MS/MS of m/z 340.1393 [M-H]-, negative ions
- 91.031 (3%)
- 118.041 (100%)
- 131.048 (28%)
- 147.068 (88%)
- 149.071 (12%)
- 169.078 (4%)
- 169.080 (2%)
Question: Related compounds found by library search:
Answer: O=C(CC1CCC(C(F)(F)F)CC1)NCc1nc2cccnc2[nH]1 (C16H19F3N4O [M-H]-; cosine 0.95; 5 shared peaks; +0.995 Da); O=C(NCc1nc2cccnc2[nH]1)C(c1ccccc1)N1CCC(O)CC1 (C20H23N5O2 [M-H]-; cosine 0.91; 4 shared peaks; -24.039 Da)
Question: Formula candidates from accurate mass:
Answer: C15H18F3N5O (+0.7 ppm), C10H25ClN7O2P (-8.8 ppm), C11H25Cl2N7O (-9.3 ppm); 45 CHNOPSFCl formulas within 10 ppm
Question: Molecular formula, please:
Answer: C15H18F3N5O
Question: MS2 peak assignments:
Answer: 147.068 C7H7N4-; 118.041 C6H4N3-
Question: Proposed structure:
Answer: C1CCC(C(=O)NCc2nc3cccnc3[nH]2)CN1CC(F)(F)F
Question: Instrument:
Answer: Bruker timsTOF Pro 2
Question: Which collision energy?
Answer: 60 eV
Question: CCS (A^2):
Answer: 179.2
